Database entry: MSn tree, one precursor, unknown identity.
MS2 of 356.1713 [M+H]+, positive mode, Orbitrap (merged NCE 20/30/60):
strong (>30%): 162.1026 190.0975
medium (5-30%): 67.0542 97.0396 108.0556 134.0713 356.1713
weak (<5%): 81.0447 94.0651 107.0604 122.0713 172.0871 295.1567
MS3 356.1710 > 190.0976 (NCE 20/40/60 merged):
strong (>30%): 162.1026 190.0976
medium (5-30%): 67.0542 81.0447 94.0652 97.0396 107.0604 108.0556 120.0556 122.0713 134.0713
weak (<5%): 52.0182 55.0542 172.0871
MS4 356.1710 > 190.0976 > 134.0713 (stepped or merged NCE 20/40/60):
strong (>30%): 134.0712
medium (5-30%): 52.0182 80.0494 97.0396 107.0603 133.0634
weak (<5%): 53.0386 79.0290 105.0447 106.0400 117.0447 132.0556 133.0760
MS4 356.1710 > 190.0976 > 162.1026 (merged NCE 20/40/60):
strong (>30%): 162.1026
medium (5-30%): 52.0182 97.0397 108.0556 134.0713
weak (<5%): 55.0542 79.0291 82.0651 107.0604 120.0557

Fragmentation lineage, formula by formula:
C18H22N5O3+ -(C8H10N2O2)-> C10H12N3O+ -(C3H4O)-> C7H8N3+
C18H22N5O3+ -(C8H10N2O2)-> C10H12N3O+ -(CO)-> C9H12N3+
FORMULA: C18H21N5O3
SMILES: COC(=O)Nc1ccc(NC(=O)C2CCCN(c3cnccn3)C2)cc1
